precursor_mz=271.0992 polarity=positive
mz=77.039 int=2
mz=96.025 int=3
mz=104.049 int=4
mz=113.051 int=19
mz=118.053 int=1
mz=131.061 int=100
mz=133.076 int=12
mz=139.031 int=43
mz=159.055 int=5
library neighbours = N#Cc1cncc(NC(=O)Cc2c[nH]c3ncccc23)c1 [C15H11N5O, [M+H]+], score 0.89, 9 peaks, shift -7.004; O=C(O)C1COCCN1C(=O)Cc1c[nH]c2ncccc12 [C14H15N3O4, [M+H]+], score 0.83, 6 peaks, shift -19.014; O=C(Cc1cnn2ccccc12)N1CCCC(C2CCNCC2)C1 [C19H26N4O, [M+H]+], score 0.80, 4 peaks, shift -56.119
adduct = [M+H]+
candidate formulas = C14H11FN4O (+0.9 ppm), C14H19FS2 (+2.6 ppm), C9H11F5N4 (+5.7 ppm), C10H19FO5S (-6.7 ppm); 27 CHNOPSFCl formulas within 10 ppm
formula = C14H11FN4O
precursor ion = C14H12FN4O+
fragments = 139.031 C6H4FN2O+; 133.076 C8H9N2+; 113.051 C5H6FN2+
smiles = O=C(Cc1c[nH]c2ncccc12)Nc1cncc(F)c1
instrument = Bruker timsTOF Pro 2
collision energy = 40 eV
ccs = 169.3
